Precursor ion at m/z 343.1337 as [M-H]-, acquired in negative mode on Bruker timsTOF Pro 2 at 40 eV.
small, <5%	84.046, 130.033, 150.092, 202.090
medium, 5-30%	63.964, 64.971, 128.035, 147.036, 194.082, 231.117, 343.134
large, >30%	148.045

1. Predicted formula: C15H24N2O5S
2. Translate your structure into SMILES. O=C(O)C1CC1C(=O)N1CCCC(S(=O)(=O)NC2CCCC2)C1
